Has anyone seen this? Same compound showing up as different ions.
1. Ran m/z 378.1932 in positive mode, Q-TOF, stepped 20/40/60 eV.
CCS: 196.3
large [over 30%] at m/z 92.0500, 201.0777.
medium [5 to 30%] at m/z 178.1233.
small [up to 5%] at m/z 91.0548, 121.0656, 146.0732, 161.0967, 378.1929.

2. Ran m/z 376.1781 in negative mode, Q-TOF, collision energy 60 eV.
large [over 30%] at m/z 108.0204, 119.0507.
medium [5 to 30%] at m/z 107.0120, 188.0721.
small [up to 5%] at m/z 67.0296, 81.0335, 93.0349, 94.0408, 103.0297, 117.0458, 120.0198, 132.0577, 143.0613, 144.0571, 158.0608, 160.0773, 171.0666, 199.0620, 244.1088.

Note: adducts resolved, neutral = 377.1859 from 378.1932 as [M+H]+, 377.1854 from 376.1781 as [M-H]-.
{"formula": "C21H23N5O2", "fragments": "from the [M+H]+ precursor, 201.0777 C10H9N4O+, 178.1233 C11H16NO+, 161.0967 C11H13O+, 92.0500 C6H6N+", "smiles": "c1(NC(=O)N2CCC(c3ccc(OC)cc3)C2)ccnn1Cc1ccccn1"}
